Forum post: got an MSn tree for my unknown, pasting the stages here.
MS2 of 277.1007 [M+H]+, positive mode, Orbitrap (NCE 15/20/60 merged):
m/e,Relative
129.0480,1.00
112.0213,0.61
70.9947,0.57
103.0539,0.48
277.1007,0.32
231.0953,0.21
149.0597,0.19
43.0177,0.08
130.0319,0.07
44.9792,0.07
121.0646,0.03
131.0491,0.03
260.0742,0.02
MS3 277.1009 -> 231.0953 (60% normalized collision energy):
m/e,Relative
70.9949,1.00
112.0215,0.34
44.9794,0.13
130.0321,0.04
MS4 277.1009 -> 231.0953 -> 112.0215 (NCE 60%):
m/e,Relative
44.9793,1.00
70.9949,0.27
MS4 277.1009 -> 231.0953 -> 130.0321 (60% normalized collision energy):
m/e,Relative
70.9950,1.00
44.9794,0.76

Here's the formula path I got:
C14H17N2O2S+ -(CH2O2)-> C13H15N2S+ -(C8H9N)-> C5H6NS+
FORMULA: C14H16N2O2S
SMILES: Cc1nc(CNC(C)(C(=O)O)c2ccccc2)cs1
